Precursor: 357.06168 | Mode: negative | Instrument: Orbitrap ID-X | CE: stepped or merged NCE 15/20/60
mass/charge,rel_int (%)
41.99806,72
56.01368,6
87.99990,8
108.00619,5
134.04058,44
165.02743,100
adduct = [M-H]-
formula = C14H10F4N4O3
fragments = 41.99806 CNO-
smiles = O=c1onc(Cc2ccc(F)cc2)n1Cc1nc(CC(F)(F)F)no1
